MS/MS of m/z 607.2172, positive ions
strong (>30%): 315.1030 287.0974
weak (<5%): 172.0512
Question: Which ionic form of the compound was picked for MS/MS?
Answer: [2M+Na]+
Question: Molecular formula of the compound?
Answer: C14H14F2N4O
Question: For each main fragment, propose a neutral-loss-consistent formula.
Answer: 315.1030 C14H14F2N4NaO+
Question: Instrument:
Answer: Bruker timsTOF Pro 2
Question: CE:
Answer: 60 eV
Question: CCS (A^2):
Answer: 236.0
